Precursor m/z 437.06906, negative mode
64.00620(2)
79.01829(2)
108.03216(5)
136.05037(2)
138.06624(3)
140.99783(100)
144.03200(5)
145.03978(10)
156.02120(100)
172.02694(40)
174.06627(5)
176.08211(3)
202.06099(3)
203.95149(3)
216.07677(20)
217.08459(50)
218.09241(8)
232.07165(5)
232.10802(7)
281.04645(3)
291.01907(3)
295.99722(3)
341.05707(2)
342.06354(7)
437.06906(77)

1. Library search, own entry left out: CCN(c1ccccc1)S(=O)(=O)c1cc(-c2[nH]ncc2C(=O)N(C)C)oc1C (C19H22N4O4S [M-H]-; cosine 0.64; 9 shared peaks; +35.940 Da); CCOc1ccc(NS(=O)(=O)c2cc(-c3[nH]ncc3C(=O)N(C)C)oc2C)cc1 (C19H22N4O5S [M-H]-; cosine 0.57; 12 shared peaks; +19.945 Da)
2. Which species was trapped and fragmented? [M-H]-
3. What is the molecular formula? C18H19ClN4O5S
4. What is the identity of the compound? 5-{4-[(5-CHLORO-2-METHOXYPHENYL)SULFAMOYL]-5-METHYLFURAN-2-YL}-N,N-DIMETHYL-1H-PYRAZOLE-4-CARBOXAMIDE
5. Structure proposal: COc1ccc(Cl)cc1NS(=O)(=O)c1cc(-c2[nH]ncc2C(=O)N(C)C)oc1C
6. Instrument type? Orbitrap ID-X
7. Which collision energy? stepped or merged NCE 20/45/60
